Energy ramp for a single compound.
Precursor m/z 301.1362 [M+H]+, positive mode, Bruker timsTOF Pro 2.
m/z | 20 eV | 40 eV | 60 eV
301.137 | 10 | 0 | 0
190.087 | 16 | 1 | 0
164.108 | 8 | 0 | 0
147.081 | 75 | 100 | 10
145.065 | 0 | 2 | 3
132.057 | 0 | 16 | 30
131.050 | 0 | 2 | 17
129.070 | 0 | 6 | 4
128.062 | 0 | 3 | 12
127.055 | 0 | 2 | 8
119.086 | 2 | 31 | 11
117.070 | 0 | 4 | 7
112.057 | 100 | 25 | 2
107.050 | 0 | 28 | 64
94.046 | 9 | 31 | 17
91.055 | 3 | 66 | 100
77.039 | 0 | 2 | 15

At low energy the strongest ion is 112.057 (C3H8F2NO+), but at high energy 91.055 (C7H7+) outgrows it.
Q: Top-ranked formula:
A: C14H18F2N2O3
Q: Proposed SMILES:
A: O=C(NCC1CCOc2ccccc21)NCC(F)(F)CO
